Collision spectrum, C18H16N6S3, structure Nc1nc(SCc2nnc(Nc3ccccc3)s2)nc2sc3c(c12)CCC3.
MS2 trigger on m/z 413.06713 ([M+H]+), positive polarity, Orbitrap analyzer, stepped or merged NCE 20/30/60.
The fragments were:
58.99483	11
190.04287	35
224.03059	100
413.06576	16
